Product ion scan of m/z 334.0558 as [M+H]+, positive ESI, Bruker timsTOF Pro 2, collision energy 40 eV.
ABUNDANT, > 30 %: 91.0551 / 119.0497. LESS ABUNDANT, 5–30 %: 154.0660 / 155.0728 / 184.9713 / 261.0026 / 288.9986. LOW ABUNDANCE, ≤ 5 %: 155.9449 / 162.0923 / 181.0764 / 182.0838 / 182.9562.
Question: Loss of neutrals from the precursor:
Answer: C2H7N (dimethylamine or ethylamine) to 288.9986
Question: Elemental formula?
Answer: C15H16BrN3O
Question: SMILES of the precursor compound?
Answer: CCNC(=O)c1cccc(CNc2ncccc2Br)c1
Question: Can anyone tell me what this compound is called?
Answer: 3-{[(3-bromopyridin-2-yl)amino]methyl}-N-ethylbenzamide
